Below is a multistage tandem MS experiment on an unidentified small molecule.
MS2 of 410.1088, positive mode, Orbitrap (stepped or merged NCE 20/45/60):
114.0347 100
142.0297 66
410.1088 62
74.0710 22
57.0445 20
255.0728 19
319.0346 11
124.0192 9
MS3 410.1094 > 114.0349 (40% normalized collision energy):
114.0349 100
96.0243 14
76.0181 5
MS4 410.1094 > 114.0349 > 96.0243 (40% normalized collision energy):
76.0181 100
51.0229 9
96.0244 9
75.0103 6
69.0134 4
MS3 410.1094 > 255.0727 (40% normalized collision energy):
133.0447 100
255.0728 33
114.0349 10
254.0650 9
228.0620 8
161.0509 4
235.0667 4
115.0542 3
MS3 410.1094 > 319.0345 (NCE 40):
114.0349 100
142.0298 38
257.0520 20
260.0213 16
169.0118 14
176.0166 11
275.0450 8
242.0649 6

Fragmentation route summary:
C17H18F2N5O3S+ -(C2H9N3O3S)-> C15H9F2N2+
C17H18F2N5O3S+ -(C2H9N3O)-> C15H9F2N2O2S+
adduct: [M+H]+
formula: C17H17F2N5O3S
class: Benzenoids > Benzene and substituted derivatives > Anilides
smiles: CN1C(N)=NC(C)(c2cc(NC(=O)c3ccc(F)cn3)ccc2F)CS1(=O)=O
name: Verubecestat
